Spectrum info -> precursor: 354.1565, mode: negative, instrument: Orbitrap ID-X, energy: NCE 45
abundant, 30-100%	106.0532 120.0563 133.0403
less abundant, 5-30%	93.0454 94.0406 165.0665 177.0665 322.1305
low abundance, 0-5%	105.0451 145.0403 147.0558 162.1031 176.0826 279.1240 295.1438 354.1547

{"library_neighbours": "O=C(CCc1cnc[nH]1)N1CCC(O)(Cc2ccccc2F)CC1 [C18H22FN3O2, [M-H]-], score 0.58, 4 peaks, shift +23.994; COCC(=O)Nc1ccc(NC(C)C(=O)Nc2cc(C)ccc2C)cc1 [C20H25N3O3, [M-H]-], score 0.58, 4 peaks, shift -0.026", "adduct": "[M-H]-", "neutral_mass": "355.1644", "formula": "C18H21N5O3", "fragments": "133.0403 C7H5N2O-, 120.0563 C6H6N3-, 106.0532 C6H6N2-", "groups": "amide, methoxy, carbamate, benzene ring, piperidine", "smiles": "COC(=O)Nc1ccc(NC(=O)C2CCCN(c3cnccn3)C2)cc1"}
